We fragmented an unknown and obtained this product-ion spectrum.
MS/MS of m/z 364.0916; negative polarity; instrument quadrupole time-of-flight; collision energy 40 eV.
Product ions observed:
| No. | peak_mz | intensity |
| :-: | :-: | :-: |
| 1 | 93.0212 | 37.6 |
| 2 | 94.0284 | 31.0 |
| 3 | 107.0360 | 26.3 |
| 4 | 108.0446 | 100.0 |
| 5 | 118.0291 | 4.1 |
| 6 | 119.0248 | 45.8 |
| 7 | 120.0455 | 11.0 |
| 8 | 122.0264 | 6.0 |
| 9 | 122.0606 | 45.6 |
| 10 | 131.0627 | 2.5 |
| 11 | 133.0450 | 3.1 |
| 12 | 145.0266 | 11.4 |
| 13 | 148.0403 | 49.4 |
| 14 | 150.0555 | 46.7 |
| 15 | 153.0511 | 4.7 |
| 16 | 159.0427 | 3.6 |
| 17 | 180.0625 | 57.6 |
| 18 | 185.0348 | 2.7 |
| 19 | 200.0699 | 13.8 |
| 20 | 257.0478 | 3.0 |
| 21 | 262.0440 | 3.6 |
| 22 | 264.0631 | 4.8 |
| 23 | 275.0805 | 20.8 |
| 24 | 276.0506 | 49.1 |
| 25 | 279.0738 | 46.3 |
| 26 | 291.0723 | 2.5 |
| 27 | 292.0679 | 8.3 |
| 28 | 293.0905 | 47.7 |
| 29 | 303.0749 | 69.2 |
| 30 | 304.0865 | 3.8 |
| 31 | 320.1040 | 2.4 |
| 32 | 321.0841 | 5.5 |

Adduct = [M-H]-
Formula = C17H14F3N3O3
Smiles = O=C1NCCN(C(=O)c2ncccc2O)C1c1ccc(C(F)(F)F)cc1
Name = 4-(3-hydroxypyridine-2-carbonyl)-3-[4-(trifluoromethyl)phenyl]piperazin-2-one
